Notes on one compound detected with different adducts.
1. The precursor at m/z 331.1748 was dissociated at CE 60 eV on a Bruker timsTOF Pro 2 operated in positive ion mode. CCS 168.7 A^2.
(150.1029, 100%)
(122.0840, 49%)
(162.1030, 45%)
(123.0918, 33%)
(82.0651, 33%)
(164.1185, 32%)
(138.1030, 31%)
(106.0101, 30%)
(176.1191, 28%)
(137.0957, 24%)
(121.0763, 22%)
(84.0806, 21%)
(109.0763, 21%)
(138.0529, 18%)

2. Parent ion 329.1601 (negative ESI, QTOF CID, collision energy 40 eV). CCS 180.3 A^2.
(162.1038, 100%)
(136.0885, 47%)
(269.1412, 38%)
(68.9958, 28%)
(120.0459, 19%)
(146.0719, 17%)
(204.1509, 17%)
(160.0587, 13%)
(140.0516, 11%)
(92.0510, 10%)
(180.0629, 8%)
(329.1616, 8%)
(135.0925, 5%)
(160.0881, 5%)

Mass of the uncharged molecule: 330.1675 from 331.1748 as [M+H]+, 330.1674 from 329.1601 as [M-H]-.
Formula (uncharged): C15H21F3N4O. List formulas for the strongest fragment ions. from the [M+H]+ precursor, 162.1030 C9H12N3+; 150.1029 C8H12N3+; 123.0918 C7H11N2+; 122.0840 C7H10N2+; 82.0651 C5H8N+. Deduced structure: Cc1nc(C)c(C)c(N2CCCC(C(=O)NCC(F)(F)F)C2)n1. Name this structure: N-(2,2,2-trifluoroethyl)-1-(2,5,6-trimethylpyrimidin-4-yl)piperidine-3-carboxamide.
